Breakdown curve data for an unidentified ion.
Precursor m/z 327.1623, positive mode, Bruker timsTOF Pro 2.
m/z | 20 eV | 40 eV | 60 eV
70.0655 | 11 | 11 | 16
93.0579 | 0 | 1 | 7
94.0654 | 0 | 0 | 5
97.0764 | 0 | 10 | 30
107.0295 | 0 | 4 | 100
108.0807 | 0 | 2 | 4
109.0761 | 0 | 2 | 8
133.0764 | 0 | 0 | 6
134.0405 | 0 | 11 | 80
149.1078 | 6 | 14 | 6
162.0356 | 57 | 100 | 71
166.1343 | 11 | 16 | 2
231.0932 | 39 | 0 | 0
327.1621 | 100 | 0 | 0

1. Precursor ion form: [M+H]+
2. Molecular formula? C18H19FN4O
3. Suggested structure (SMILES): C1CCC(c2cn(C)nc2C)N1C(=O)c1cc2cc(F)ccc2[nH]1
